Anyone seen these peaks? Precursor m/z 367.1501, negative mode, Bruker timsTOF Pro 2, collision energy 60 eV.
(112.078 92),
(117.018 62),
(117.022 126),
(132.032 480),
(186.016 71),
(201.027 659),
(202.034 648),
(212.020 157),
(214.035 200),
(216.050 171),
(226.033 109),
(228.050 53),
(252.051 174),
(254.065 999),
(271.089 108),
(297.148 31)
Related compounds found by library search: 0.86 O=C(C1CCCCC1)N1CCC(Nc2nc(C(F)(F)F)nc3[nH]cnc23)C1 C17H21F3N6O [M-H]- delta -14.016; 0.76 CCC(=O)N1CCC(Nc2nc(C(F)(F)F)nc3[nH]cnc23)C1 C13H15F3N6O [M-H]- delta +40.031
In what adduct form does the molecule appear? [M-H]-
What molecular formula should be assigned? C16H19F3N6O
Which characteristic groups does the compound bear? amide; pyrrolidine; imidazole; pyrimidine; trifluoromethyl
Q: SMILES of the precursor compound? O=C(C1CCCC1)N1CCC(Nc2nc(C(F)(F)F)nc3[nH]cnc23)C1
